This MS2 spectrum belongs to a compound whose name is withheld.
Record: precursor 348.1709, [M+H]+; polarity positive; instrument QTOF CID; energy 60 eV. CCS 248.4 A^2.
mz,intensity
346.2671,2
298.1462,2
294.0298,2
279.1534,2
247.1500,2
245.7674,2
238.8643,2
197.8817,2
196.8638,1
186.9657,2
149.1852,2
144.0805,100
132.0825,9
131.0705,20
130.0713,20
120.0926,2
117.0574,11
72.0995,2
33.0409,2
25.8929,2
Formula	C21H21N3O2
Smiles	Cc1cccc2c(CC(=O)N3Cc4ccccc4CC3C(N)=O)c[nH]c12
